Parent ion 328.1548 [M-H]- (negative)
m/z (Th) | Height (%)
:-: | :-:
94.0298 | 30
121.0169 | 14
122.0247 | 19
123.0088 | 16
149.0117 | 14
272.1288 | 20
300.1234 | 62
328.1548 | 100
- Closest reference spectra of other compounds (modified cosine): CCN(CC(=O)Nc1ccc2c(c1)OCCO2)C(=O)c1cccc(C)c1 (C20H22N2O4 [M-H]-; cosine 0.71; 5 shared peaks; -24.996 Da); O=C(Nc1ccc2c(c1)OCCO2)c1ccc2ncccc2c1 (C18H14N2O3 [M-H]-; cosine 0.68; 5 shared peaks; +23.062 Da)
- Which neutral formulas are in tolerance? C19H23NO4 (-1.9 ppm), C20H24FNS (+2.2 ppm), C12H20FN7O3 (+2.8 ppm), C11H25ClFN5O3 (-2.8 ppm), C12H28FN3O2S2 (+4.2 ppm); 19 CHNOPSFCl formulas within 5 ppm
- Neutral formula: C19H23NO4
- Notes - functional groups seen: amide; ketone; benzene ring
- Can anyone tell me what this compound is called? N-(2,3-DIHYDRO-1,4-BENZODIOXIN-6-YL)-4,7,7-TRIMETHYL-3-OXOBICYCLO[2.2.1]HEPTANE-1-CARBOXAMIDE
- SMILES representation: CC12CCC(C(=O)Nc3ccc4c(c3)OCCO4)(CC1=O)C2(C)C
- Which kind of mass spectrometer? Orbitrap ID-X, MSn scans merged into one pseudo-MS2
- Energy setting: merged NCE 20/40/45/60
